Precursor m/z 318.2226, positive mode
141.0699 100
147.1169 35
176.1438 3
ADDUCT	[M+H]+
CANDIDATE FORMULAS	C10H26F3N7O (+0.7 ppm), C23H27N (+3.1 ppm), C17H29F2NO2 (-4.1 ppm); 6 CHNOPSFCl formulas within 5 ppm
FORMULA	C23H27N
CLASS	Benzenoids / Naphthalenes
SMILES	CN(Cc1ccc(C(C)(C)C)cc1)Cc1cccc2ccccc12
NAME	butenafine
INSTRUMENT	Orbitrap ID-X
COLLISION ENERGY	NCE 30%
